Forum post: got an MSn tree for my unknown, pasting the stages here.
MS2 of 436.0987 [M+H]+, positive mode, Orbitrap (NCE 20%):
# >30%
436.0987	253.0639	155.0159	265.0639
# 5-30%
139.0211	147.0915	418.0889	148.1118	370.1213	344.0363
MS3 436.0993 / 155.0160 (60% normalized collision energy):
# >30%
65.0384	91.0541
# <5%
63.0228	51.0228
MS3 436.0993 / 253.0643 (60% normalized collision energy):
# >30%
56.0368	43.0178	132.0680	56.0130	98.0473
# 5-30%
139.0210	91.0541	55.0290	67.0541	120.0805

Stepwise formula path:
C19H22N3O5S2+, minus C12H15N3O3S gives C7H7O2S+
C19H22N3O5S2+, minus C8H9NO2S gives C11H13N2O3S+
State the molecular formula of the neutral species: C19H21N3O5S2. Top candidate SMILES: Cc1ccc(S(=O)(=O)Cc2noc(CCNS(=O)(=O)c3ccc(C)cc3)n2)cc1. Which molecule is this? 4-METHYL-N-(2-{3-[(4-METHYLBENZENESULFONYL)METHYL]-1,2,4-OXADIAZOL-5-YL}ETHYL)BENZENE-1-SULFONAMIDE.
